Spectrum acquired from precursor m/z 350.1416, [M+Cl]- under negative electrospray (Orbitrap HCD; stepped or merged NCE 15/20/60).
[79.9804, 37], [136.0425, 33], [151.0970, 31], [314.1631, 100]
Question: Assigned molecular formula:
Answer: C13H25N5O2S
Question: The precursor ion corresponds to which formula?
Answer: C13H25ClN5O2S-
Question: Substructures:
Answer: sulfonamide, pyrimidine
Question: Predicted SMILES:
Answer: n1c(NCCNS(=O)(=O)CCCC)cc(NCC)nc1C
